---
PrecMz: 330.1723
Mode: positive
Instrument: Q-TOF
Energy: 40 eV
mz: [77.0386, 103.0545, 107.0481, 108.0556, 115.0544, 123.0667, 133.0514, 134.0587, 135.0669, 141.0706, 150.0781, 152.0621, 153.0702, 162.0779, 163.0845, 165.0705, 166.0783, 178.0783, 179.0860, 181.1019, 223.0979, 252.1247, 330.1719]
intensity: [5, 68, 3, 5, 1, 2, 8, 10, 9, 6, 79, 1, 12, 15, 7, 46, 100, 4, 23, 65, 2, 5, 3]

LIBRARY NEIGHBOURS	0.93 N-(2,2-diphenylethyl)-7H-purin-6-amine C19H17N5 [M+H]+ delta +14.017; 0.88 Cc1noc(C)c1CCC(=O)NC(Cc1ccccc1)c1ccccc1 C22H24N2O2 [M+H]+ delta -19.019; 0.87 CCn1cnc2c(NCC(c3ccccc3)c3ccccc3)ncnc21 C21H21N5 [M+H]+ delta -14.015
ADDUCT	[M+H]+
CANDIDATE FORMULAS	C20H19N5 (+3.0 ppm), C12H23N7O2S (+5.0 ppm), C11H25ClFN5O3 (+6.2 ppm); 34 CHNOPSFCl formulas within 10 ppm
FORMULA	C20H19N5
GROUPS	benzene ring; imidazole; pyrimidine
SMILES	Cn1cnc2c(NCC(c3ccccc3)c3ccccc3)ncnc21
